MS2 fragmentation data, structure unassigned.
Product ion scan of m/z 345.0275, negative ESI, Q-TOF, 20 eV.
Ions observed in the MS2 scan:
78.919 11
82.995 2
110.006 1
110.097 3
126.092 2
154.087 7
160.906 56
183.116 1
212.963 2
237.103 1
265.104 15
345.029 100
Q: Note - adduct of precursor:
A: [M-H]-
Q: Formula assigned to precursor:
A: C13H18BrN2O2S-
Q: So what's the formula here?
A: C13H19BrN2O2S
Q: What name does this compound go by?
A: N-[(3-bromothiophen-2-yl)methyl]-2-(2-hydroxyethyl)piperidine-1-carboxamide
Q: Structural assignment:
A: O=C(NCc1sccc1Br)N1CCCCC1CCO
